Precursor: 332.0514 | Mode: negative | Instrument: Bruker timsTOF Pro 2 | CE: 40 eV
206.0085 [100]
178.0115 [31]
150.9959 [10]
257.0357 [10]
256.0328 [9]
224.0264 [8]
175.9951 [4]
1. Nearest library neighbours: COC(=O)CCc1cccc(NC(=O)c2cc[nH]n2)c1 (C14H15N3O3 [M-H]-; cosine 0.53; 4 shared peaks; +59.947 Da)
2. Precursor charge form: [M-H]-
3. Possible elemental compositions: C15H12FN3O3S (+1.0 ppm), C16H5F2N7 (+3.7 ppm), C10H12F5N3O2S (+4.9 ppm); 85 CHNOPSFCl formulas within 10 ppm
4. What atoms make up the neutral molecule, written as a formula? C15H12FN3O3S
5. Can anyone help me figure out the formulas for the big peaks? 256.0328 C13H7FN3S-, 206.0085 C10H5FNOS-, 178.0115 C9H5FNS-
6. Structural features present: ester; amide; methoxy; benzene ring; thiophene; imidazole; aryl fluoride
7. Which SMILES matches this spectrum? COC(=O)c1sc2cccc(F)c2c1CNC(=O)c1cnc[nH]1
